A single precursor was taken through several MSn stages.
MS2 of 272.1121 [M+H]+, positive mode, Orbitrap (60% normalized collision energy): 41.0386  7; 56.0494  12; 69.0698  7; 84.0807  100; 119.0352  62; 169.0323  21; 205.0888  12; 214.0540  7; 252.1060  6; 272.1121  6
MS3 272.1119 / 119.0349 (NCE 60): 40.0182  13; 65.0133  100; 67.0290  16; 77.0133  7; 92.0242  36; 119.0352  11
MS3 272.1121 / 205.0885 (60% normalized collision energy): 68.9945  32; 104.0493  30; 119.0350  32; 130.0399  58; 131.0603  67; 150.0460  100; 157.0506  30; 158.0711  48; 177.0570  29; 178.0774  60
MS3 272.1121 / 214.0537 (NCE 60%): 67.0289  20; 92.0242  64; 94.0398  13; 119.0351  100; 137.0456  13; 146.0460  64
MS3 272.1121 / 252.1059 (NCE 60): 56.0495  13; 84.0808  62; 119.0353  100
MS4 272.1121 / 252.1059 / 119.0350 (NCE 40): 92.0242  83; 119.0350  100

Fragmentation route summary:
C11H13F3N5+, minus C6H10F3N gives C5H3N4+
C11H13F3N5+, minus CH8F2 gives C10H5FN5+
C11H13F3N5+, minus FH gives C11H12F2N5+, minus C6H9F2N gives C5H3N4+
Q: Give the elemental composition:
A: C11H12F3N5
Q: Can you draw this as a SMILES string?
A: FC(F)(F)c1nc(N2CCCCC2)c2[nH]cnc2n1
